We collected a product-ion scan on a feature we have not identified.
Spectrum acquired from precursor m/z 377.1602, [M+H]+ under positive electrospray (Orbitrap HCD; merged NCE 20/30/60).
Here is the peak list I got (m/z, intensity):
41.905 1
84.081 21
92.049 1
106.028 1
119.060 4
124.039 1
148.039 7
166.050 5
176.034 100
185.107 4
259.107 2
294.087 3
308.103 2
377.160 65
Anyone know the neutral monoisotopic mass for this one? 376.1535
Looking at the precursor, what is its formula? C21H21N4O3+
MS2 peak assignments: 185.107 C12H13N2+; 176.034 C9H6NO3+; 148.039 C8H6NO2+; 119.060 C7H7N2+; 84.081 C5H10N+
The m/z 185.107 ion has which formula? C12H13N2+
Neutral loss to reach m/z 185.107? C9H8N2O3
Diagnostic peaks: 84.081 = tetrahydropyridinium (piperidine type)
Elemental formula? C21H20N4O3
Number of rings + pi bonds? 14
Which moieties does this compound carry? amide, lactam, benzene ring, piperidine, imidazole
2D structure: O=C1COc2ccc(C(=O)N3CCCCC3c3nc4ccccc4[nH]3)cc2N1
